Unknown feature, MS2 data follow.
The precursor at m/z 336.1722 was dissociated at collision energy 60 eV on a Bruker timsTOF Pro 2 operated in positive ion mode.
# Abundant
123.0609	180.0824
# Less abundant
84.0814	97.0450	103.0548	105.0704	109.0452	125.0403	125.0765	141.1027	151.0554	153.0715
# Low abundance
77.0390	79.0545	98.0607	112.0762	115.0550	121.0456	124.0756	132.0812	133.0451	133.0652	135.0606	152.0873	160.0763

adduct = [M+H]+
formula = C17H22FN3O3
smiles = NC(=O)C1CCCN(C(=O)CN2CCOc3cccc(F)c3C2)C1
name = 1-[2-(6-fluoro-2,3,4,5-tetrahydro-1,4-benzoxazepin-4-yl)acetyl]piperidine-3-carboxamide
